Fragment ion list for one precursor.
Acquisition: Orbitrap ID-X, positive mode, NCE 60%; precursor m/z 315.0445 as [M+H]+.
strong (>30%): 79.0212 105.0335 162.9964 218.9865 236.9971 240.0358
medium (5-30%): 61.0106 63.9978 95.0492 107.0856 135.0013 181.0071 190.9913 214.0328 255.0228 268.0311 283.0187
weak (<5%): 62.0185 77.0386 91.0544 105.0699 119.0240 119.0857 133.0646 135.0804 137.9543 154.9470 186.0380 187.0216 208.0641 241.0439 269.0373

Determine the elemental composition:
C15H10N2O4S
Translate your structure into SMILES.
Nc1c(C(=O)c2ccccc2)sc2[nH]c(=O)c(C(=O)O)cc12
